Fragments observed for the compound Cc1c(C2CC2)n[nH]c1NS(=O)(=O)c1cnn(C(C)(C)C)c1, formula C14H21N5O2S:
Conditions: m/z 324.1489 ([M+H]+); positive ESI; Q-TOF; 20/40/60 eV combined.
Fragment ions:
> 324.1501=100%
> 268.0872=43%
> 136.0877=24%
> 137.0952=21%
> 200.0497=10%
> 148.0877=9%
> 202.1097=9%
> 122.0719=7%
> 81.0709=6%
> 79.0553=5%
> 94.0656=5%
> 185.0830=4%
